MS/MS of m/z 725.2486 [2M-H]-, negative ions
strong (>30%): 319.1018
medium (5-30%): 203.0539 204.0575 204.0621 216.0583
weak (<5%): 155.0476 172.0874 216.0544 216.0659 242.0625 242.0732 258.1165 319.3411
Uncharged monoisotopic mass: 363.1266
Molecular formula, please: C18H17N7S
Which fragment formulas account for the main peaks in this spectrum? 172.0874 C10H10N3-
What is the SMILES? CCc1ccc(-c2nc(SCc3nnnn3-c3ccccc3)n[nH]2)cc1
What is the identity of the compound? 5-({[5-(4-ethylphenyl)-1H-1,2,4-triazol-3-yl]sulfanyl}methyl)-1-phenyl-1H-1,2,3,4-tetrazole
MS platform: Bruker timsTOF Pro 2
Collision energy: 60 eV
Collision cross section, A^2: 266.4
